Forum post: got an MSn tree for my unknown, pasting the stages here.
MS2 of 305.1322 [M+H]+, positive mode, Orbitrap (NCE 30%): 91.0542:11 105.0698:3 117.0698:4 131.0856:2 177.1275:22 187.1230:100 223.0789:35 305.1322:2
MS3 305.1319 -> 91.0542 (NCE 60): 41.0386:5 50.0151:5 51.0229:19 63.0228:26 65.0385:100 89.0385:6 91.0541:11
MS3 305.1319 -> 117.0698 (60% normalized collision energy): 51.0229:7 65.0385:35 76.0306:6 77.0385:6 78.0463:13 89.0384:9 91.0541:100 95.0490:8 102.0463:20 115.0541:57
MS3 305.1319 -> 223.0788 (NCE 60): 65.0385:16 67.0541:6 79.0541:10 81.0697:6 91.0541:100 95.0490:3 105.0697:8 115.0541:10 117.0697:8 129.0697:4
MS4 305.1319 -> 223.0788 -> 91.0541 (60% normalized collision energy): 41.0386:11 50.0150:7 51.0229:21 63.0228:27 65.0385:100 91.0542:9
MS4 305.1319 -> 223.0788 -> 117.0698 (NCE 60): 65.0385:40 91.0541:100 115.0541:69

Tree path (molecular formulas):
C16H21N2O2S+ -(C9H14N2O2S)-> C7H7+
C16H21N2O2S+ -(C7H12N2O2S)-> C9H9+
C16H21N2O2S+ -(C4H6N2)-> C12H15O2S+ -(C5H8O2S)-> C7H7+
C16H21N2O2S+ -(C4H6N2)-> C12H15O2S+ -(C3H6O2S)-> C9H9+
Q: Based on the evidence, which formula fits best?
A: C16H20N2O2S
Q: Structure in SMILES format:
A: Cc1ccn(S(=O)(=O)c2ccc(C3CCCCC3)cc2)n1
Q: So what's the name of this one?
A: 1-[(4-cyclohexylphenyl)sulfonyl]-3-methylpyrazole
